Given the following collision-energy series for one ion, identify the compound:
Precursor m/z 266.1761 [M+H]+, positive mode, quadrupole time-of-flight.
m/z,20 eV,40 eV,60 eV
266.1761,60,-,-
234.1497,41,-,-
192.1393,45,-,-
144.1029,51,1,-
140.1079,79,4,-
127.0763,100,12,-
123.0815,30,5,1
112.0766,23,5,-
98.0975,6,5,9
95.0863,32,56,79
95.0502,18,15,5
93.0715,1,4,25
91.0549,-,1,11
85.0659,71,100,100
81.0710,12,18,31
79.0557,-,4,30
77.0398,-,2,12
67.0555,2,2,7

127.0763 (C7H11O2+) is most intense at low collision energy but is overtaken by 85.0659 (C5H9O+) at high collision energy.
Formula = C15H23NO3
Smiles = COC(=O)CC(NC(=O)CC1=CCCCC1)C1CC1
